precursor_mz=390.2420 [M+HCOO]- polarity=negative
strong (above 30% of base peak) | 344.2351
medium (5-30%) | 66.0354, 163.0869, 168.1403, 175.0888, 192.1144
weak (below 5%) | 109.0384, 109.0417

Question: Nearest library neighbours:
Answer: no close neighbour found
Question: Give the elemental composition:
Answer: C20H31N3O2
Question: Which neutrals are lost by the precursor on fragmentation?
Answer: CH2O2 (formic acid from the adduct) to 344.2351
Question: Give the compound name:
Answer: N-{1-[(1r,4r)-4-(propan-2-yl)cyclohexanecarbonyl]piperidin-4-yl}-1H-pyrrole-2-carboxamide
Question: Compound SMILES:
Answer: CC(C)C1CCC(C(=O)N2CCC(NC(=O)c3ccc[nH]3)CC2)CC1
Question: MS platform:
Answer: Bruker timsTOF Pro 2
Question: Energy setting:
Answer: 40 eV
Question: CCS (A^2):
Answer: 207.7
